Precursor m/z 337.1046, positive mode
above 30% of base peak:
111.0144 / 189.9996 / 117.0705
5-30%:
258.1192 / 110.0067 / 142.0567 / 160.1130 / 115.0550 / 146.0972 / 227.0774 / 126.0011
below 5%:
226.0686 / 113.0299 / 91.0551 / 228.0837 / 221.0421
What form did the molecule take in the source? [M+H]+
State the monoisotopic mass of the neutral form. 336.0966
What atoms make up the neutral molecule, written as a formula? C16H20N2O2S2
Major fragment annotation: 258.1192 C15H18N2S+; 189.9996 C6H8NO2S2+; 160.1130 C11H14N+; 142.0567 C6H10N2S+; 117.0705 C9H9+; 115.0550 C9H7+; 111.0144 C5H5NS+; 110.0067 C5H4NS+
Q: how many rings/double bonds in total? 8
What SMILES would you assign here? CN(Cc1csc(CS(C)(=O)=O)n1)C1Cc2ccccc2C1
Instrument: Bruker timsTOF Pro 2
Which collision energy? 40 eV
Collision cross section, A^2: 175.2
